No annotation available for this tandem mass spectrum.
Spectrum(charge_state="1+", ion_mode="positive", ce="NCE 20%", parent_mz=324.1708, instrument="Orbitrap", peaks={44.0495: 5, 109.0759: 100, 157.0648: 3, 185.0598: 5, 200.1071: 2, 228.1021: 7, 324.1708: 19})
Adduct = [M+H]+
Formula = C19H21N3O2
Smiles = Cc1nn(C)cc1CN(C)C(=O)COc1ccc2ccccc2c1
